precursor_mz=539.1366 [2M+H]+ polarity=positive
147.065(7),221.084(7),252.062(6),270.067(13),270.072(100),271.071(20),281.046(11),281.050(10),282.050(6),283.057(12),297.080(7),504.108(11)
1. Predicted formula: C11H12FN3O2S
2. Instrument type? Bruker timsTOF Pro 2
3. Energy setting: 20 eV
4. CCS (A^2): 216.9
